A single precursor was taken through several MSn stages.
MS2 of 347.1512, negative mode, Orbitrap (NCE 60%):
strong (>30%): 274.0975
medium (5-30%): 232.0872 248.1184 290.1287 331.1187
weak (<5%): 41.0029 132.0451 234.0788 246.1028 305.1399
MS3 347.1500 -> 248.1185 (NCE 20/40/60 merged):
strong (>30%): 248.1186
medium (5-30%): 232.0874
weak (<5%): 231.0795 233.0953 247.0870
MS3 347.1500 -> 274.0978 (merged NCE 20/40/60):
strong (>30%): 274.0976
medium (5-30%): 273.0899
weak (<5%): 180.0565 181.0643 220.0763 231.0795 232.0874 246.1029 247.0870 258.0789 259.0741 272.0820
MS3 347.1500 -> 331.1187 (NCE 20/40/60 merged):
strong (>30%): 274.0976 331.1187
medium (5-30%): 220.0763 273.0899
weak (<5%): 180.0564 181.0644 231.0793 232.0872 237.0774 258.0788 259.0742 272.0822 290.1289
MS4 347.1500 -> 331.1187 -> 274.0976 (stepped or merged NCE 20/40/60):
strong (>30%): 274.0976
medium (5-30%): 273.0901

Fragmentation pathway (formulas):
C20H19N4O2- -(C4H5NO2)-> C16H14N3-
C20H19N4O2- -(C3H7NO)-> C17H12N3O-
C20H19N4O2- -(CH4)-> C19H15N4O2- -(C2H3NO)-> C17H12N3O-
- By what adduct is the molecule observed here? [M-H]-
- Give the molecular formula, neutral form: C20H20N4O2
- Translate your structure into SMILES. CCc1c(-c2ccc(C(=O)NC)nc2)cnc(N)c1-c1ccc(O)cc1
